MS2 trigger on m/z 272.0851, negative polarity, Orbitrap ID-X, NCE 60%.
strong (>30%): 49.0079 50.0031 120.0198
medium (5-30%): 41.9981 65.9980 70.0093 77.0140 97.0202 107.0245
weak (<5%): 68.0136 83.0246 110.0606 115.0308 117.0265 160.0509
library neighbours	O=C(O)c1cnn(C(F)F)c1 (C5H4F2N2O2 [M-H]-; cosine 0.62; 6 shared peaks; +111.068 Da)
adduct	[M-H]-
candidate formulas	C8H18Cl2FN5 (+0.2 ppm), C11H13F2N3O3 (-0.4 ppm), C6H14ClF2N7O (+2.7 ppm), C14H15N3OS (-4.4 ppm); 14 CHNOPSFCl formulas within 5 ppm
formula	C11H13F2N3O3
fragments	120.0198 C5H2N3O-, 97.0202 C4H2FN2-, 65.9980 C3NO-, 50.0031 C3N-, 49.0079 C4H-
diagnostic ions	41.9981 = cyanate
smiles	O=C(O)C1CCCN(C(=O)c2cnn(C(F)F)c2)C1
